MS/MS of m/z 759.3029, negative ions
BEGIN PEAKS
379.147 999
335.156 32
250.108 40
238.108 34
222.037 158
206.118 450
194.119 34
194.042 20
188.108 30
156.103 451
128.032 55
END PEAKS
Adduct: [2M-H]-
Neutral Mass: 380.1548
Formula: C19H22F2N2O4
Precursor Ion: C38H43F4N4O8-
Fragments: 238.108 C12H16NO4-; 206.118 C12H16NO2-; 194.119 C11H16NO2-; 156.103 C8H14NO2-; 128.032 C6H4F2N-
Smiles: O=C(O)CCC1CCCN(C(=O)C2CC(=O)N(c3cc(F)cc(F)c3)C2)C1
Instrument: Bruker timsTOF Pro 2
Collision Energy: 60 eV
Ccs: 257.6
